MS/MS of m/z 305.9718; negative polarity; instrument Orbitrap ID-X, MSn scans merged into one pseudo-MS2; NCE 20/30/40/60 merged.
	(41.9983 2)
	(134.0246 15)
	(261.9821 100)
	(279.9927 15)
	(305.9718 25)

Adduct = [M-H]-
Neutral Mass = 306.9803
Formula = C14H7Cl2NO3
Precursor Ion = C14H6Cl2NO3-
Fragments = 261.9821 C13H6Cl2NO-, 134.0246 C7H4NO2-
Neutral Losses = CO2 (carbon dioxide) to 261.9821
Class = Oxazoles
Smiles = C(=O)(O)c1ccc2nc(-c3cc(Cl)cc(Cl)c3)oc2c1
Name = Tafamidis
